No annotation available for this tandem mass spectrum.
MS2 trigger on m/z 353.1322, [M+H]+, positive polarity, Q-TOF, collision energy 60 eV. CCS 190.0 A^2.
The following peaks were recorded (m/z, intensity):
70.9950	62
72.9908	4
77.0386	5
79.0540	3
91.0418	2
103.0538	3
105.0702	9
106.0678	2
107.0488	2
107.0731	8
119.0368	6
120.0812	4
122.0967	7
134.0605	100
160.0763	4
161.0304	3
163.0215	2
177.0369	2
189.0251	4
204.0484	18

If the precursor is [M+H]+, then M = 353.1322 - 1.0073 = 352.1249 Da.
formula_candidates=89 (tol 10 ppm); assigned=C20H20N2O2S; error=+1.1 ppm; rdbe=12
Which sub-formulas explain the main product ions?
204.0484 C11H10NOS+, loss of C9H11NO
134.0605 C8H8NO+, loss of C12H13NOS
122.0967 C8H12N+, loss of C12H9NO2S
120.0812 C8H10N+, loss of C12H11NO2S
107.0731 C7H9N+, loss of C13H12NO2S
105.0702 C8H9+, loss of C12H12N2O2S
77.0386 C6H5+, loss of C14H16N2O2S; phenyl
The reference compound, COc1cccc(-c2nc(CC(=O)Nc3cc(C)ccc3C)cs2)c1, has the formula C20H20N2O2S.
